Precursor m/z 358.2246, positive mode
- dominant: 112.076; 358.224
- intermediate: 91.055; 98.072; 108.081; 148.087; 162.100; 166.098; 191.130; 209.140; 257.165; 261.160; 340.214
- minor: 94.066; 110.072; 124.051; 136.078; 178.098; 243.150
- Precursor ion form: [M+H]+
- Exact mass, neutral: 357.2165
- Candidate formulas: C17H32N3O3P (-2.3 ppm), C19H27N5O2 (+2.4 ppm), C19H35NOS2 (+3.7 ppm), C13H32ClN5O4 (+8.5 ppm); 29 CHNOPSFCl formulas within 10 ppm
- Neutral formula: C19H27N5O2
- Write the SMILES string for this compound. CN(Cc1ccccc1)C(=O)CN1CCCC(O)(Cc2nncn2C)C1
- Record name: N-benzyl-2-{3-hydroxy-3-[(4-methyl-4H-1,2,4-triazol-3-yl)methyl]piperidin-1-yl}-N-methylacetamide
- MS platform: Bruker timsTOF Pro 2
- Which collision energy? stepped 20/40/60 eV
- Collision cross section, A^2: 186.6
